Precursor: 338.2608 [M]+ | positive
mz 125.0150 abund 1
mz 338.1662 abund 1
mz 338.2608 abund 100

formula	C21H37ClN+
precursor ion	C21H37ClN+
smiles	CCCCCCC[N+](CC)(CC)CCCCc1ccc(Cl)cc1
name	Clofilium
instrument	Orbitrap ID-X
collision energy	NCE 20
